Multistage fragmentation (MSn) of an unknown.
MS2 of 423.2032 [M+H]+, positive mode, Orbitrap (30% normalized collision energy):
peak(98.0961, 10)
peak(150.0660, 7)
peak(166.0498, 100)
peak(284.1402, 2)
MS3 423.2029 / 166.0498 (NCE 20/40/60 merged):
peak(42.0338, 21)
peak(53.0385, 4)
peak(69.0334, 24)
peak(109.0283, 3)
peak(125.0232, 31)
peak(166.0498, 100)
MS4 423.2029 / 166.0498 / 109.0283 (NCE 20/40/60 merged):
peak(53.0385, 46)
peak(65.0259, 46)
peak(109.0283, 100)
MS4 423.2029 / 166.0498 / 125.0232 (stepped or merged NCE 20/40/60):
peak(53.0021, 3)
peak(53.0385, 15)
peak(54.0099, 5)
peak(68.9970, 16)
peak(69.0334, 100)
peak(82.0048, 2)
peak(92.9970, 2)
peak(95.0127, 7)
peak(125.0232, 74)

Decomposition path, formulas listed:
C23H27N4O4+, minus C15H19N3O gives C8H8NO3+, minus C2H3NO gives C6H5O2+
C23H27N4O4+, minus C15H19N3O gives C8H8NO3+, minus C2H3N gives C6H5O3+
Neutral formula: C23H26N4O4. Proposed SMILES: COc1cc(=O)n(C)cc1C(=O)N1CCC(Cn2c(C)nc3ccccc3c2=O)CC1.
